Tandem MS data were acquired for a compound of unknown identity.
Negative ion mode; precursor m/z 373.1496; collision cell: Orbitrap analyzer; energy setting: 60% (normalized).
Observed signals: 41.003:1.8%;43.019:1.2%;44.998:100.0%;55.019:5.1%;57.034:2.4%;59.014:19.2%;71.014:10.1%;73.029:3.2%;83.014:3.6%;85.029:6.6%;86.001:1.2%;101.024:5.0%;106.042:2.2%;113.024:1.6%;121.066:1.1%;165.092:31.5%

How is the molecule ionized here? [M+HCOO]-
MolecularFormula: C16H24O7
Top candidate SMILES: CC(O)CCc1ccc(OC2OC(CO)C(O)C(O)C2O)cc1
